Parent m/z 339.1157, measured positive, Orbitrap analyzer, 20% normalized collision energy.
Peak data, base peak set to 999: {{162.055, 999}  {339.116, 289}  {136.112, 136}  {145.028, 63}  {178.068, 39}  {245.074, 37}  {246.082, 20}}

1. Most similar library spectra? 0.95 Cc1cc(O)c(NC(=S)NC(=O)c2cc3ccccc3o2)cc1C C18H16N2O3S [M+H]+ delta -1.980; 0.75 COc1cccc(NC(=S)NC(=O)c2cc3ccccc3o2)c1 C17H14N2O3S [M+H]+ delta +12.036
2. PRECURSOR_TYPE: [M+H]+
3. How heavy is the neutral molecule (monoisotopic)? 338.1089
4. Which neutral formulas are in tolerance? C17H20FO4P (+0.3 ppm), C19H18N2O2S (-1.4 ppm), C21H19ClO2 (+3.2 ppm), C12H18N8S2 (-3.4 ppm); 40 CHNOPSFCl formulas within 5 ppm
5. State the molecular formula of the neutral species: C19H18N2O2S
6. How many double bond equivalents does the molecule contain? 12
7. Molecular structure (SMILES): CCc1cccc(C)c1NC(=S)NC(=O)c1cc2ccccc2o1
